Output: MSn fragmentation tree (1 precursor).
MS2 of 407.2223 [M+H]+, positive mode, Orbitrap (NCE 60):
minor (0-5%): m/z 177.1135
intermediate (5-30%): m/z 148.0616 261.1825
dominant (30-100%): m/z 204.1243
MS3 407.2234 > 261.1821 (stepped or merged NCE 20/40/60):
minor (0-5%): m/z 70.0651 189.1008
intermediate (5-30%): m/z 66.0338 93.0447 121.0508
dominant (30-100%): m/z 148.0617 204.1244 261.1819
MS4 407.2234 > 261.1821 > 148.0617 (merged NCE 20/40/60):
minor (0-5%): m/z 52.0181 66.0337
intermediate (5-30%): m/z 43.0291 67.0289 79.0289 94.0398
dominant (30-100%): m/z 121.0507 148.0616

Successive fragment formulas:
C19H31N6O2S+ -(C6H10O2S)-> C13H21N6+ -(C7H15N)-> C6H6N5+
Question: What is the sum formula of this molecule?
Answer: C19H30N6O2S
Question: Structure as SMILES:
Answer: CC(C)(C)c1nnc2ccc(N3CC(N(C)S(=O)(=O)C4CCCCC4)C3)nn12
